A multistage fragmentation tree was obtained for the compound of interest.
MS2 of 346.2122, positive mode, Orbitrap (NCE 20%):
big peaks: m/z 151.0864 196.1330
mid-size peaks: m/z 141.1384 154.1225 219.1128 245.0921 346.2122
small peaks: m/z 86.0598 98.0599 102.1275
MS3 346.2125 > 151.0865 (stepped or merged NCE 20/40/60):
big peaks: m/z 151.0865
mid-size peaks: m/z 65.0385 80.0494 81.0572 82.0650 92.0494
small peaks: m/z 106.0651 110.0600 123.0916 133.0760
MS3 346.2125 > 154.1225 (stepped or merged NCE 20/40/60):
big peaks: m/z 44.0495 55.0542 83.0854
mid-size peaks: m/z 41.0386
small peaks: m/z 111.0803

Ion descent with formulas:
C19H28N3O3+ -(C11H17NO2)-> C8H11N2O+
C19H28N3O3+ -(C10H12N2O2)-> C9H16NO+
1. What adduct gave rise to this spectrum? [M+H]+
2. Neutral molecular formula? C19H27N3O3
3. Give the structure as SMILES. Cc1cnc2c(c1)N(C(=O)CC(C)NC(=O)C1CCCCC1)CCO2
